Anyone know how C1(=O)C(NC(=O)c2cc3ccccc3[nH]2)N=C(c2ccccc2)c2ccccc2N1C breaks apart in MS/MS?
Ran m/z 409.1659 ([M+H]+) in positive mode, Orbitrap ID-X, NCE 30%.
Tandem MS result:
mass/charge = 221.1076 249.1025 144.0445 146.0602 266.1291 248.1185
rel_int = 100 60 18 4 3 3
ion = [C15H13N2+] [C16H13N2O+] [C9H6NO+] [C9H8NO+] [C16H16N3O+] [C16H14N3+]
